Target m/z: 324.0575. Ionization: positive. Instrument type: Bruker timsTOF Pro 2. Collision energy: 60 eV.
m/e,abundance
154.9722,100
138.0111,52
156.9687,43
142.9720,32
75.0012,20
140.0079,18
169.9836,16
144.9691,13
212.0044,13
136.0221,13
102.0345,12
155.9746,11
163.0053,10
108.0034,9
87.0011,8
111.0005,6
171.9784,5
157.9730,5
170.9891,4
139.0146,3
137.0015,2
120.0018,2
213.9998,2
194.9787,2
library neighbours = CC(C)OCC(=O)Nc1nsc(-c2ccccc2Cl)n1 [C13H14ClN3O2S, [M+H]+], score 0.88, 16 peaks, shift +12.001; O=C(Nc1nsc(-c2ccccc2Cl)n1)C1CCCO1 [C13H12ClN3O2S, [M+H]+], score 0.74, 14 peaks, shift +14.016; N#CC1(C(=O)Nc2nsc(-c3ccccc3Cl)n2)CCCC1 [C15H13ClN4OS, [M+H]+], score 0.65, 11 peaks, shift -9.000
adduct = [M+H]+
formula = C14H14ClN3O2S
smiles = O=C(COCC1CC1)Nc1nsc(-c2ccccc2Cl)n1
name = N-[5-(2-chlorophenyl)-1,2,4-thiadiazol-3-yl]-2-(cyclopropylmethoxy)acetamide
